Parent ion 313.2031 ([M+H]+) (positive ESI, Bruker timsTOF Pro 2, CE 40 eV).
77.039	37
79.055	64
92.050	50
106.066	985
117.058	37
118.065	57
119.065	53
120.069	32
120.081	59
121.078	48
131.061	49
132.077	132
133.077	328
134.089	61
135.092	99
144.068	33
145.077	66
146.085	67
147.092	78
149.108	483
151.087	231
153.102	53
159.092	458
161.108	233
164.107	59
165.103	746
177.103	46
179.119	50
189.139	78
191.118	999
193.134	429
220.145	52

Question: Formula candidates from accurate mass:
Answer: C10H26ClFN8 (+1.7 ppm), C18H24N4O (+2.6 ppm), C14H29FO6 (+3.2 ppm), C12H26F2N4O3 (-4.7 ppm), C13H24F4N4 (+6.8 ppm); 19 CHNOPSFCl formulas within 10 ppm
Question: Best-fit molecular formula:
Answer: C18H24N4O
Question: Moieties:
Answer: methoxy, tertiary amine, pyridine, piperidine, pyrimidine
Question: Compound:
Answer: 2-(methoxymethyl)-4-{1-[(3-methylpyridin-2-yl)methyl]piperidin-3-yl}pyrimidine
Question: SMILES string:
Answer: COCc1nccc(C2CCCN(Cc3ncccc3C)C2)n1
